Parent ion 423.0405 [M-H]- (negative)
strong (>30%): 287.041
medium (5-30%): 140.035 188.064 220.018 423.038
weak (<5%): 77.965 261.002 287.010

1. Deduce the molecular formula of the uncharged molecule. C17H14F2N4O3S2
2. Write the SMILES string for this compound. NS(=O)(=O)c1ccc(Sc2ccccc2C(=O)Nc2cnn(C(F)F)c2)cc1
3. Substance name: N-[1-(difluoromethyl)-1H-pyrazol-4-yl]-2-[(4-sulfamoylphenyl)sulfanyl]benzamide
4. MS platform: Bruker timsTOF Pro 2
5. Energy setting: stepped 20/40/60 eV
6. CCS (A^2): 200.7
